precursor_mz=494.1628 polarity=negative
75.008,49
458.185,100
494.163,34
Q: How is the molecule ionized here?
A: [M+Cl]-
Q: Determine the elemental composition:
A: C22H29N5O4S
Q: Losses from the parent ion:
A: ClH (hydrogen chloride) to 458.185
Q: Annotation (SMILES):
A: CCNC(=O)Nc1ccc(-c2nc(N3CCOCC3C)c3c(n2)C(C)(C)S(=O)(=O)C3)cc1
Q: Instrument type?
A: Orbitrap ID-X
Q: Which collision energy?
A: NCE 20%
